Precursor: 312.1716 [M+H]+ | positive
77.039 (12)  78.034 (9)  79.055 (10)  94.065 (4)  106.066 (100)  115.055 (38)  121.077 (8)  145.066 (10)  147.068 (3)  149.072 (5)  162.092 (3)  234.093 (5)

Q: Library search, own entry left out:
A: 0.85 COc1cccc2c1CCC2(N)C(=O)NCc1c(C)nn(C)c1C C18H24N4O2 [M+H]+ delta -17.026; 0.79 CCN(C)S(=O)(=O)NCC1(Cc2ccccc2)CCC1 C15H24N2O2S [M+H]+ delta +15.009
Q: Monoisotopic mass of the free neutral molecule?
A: 311.1634
Q: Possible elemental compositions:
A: C18H21N3O2 (+3.0 ppm), C15H25ClF3N (+5.0 ppm), C15H25N3O2S (-7.8 ppm); 26 CHNOPSFCl formulas within 10 ppm
Q: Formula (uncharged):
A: C18H21N3O2
Q: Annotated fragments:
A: 149.072 C8H9N2O+, 145.066 C10H9O+, 121.077 C7H9N2+, 115.055 C9H7+, 106.066 C7H8N+, 79.055 C6H7+, 78.034 C5H4N+, 77.039 C6H5+
Q: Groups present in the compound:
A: amide; methoxy; primary amine; benzene ring; pyridine
Q: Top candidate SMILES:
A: NC1(C(=O)NCc2cccnc2C)CCc2c(OC)cccc21
Q: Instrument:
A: Bruker timsTOF Pro 2
Q: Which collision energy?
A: 60 eV
Q: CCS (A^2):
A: 176.2
